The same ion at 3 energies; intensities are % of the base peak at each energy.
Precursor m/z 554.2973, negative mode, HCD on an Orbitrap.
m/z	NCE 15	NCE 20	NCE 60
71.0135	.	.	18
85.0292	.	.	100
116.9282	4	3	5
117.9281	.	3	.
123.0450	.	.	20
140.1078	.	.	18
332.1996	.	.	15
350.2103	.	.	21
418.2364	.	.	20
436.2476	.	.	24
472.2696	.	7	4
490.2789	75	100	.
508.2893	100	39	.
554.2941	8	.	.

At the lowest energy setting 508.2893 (C27H42NO8-) is the base peak; at the highest, 85.0292 (C4H5O2-) is.
Ion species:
[M+HCOO]-
Main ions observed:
508.2893 C27H42NO8-; 490.2789 C27H40NO7-; 436.2476 C27H34NO4-; 140.1078 C8H14NO-; 123.0450 C7H7O2-; 85.0292 C4H5O2-; 71.0135 C3H3O2-
Composition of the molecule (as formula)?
C27H43NO8
Structure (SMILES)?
CC1CCC2N(C1)CC1C(C(O)C(O)C3(O)C1CC14OC5(O)C(O)CCC1(C)C5CC(O)C34)C2(C)O
Name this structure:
Germine
